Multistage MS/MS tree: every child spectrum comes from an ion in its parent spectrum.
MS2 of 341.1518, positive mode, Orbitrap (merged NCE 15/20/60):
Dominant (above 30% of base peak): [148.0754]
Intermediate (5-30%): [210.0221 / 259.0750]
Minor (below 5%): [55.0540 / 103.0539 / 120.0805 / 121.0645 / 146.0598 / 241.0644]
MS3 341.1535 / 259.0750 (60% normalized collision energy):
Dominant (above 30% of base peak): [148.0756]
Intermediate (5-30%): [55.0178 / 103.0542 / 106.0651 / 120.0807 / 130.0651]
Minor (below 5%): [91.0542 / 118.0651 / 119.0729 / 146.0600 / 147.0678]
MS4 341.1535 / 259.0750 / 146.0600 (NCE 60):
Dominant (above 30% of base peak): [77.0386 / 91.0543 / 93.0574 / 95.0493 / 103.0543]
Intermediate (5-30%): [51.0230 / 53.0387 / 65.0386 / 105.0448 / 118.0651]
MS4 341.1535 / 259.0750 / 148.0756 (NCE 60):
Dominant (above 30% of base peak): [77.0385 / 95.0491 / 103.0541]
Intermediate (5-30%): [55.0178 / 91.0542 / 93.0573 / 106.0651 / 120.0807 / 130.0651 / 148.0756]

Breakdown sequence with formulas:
C16H25N2O4S+, minus C6H10 gives C10H15N2O4S+, minus CH7NO3S gives C9H8NO+
C16H25N2O4S+, minus C6H10 gives C10H15N2O4S+, minus CH5NO3S gives C9H10NO+
adduct	[M+H]+
formula	C16H24N2O4S
smiles	CN(C1CCCCC1)S(=O)(=O)Nc1cccc(CCC(=O)O)c1
